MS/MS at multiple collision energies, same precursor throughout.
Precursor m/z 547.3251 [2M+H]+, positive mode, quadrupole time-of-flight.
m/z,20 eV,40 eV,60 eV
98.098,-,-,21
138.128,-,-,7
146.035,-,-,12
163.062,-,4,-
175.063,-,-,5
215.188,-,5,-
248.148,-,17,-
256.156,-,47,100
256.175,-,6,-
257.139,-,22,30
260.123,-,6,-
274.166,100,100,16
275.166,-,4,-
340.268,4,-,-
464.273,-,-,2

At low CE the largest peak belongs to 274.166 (C14H20N5O+); by high CE, 256.156 (C14H18N5+) is largest.
{"formula": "C14H19N5O", "smiles": "CC1CCCN(C(=O)c2cn3cccnc3n2)C1CN"}
